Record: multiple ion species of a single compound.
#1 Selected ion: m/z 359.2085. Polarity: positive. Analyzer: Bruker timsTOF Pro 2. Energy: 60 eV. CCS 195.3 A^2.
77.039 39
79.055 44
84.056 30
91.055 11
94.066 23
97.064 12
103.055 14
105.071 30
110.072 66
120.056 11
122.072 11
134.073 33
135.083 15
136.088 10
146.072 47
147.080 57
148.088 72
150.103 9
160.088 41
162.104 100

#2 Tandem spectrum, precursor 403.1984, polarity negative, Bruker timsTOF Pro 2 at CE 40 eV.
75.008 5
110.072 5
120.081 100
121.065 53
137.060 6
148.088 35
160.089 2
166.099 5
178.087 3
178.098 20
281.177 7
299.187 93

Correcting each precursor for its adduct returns 358.2012 from 359.2085 as [M+H]+, 358.2002 from 403.1984 as [M+HCOO]-.
1. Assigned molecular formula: C19H26N4O3
2. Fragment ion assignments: from the [M+HCOO]- precursor, 299.187 C17H23N4O-, 178.098 C9H12N3O-, 148.088 C8H10N3-, 121.065 C8H9O-, 120.081 C8H10N-
3. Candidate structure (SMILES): CCc1ccc(OCC(=O)NCC2CC(c3nncn3C)CC2O)cc1
4. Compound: 2-(4-ethylphenoxy)-N-{[(1R,2R,4S)-2-hydroxy-4-(4-methyl-4H-1,2,4-triazol-3-yl)cyclopentyl]methyl}acetamide
